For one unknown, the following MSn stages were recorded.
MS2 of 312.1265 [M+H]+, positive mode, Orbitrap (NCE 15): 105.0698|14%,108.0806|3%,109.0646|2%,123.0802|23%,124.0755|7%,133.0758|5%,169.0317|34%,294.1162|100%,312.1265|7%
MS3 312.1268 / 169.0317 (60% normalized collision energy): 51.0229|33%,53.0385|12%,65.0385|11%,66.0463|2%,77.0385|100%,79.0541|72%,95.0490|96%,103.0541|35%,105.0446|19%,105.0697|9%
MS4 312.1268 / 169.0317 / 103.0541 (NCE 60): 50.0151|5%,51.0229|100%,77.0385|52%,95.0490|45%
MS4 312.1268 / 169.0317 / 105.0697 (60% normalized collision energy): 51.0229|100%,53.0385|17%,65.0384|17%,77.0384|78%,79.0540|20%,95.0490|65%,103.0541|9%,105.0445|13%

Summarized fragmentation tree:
C15H22NO4S+, minus C7H13NO2 gives C8H9O2S+, minus H2O2S gives C8H7+
C15H22NO4S+, minus C7H13NO2 gives C8H9O2S+, minus O2S gives C8H9+
Formula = C15H21NO4S
Smiles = Cc1ccc(C)c(S(=O)(=O)N2CCCC2CCC(=O)O)c1
